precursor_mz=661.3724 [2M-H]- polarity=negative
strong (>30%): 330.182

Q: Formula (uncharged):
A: C18H25N3O3
Q: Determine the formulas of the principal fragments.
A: 330.182 C18H24N3O3-
Q: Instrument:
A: Bruker timsTOF Pro 2
Q: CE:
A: 20 eV
Q: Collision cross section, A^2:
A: 259.9
